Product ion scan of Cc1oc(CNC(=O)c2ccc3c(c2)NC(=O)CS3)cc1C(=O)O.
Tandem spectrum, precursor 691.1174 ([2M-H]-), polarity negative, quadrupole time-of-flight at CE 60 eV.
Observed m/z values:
MAJOR: 164.0167	273.0700	301.0652 | MODERATE: 93.0332	220.0441
Ion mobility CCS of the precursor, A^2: 274.1
